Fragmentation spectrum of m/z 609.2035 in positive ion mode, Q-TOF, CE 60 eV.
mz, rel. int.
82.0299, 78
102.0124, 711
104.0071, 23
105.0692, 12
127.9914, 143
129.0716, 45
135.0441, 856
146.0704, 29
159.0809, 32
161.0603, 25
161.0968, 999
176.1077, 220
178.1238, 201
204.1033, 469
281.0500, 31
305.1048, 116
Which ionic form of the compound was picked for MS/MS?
[2M+H]+
Chemical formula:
C14H16N4O2S
Suggested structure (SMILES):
O(C)c1cccc(C2CCCN2C(=O)Nc2nncs2)c1
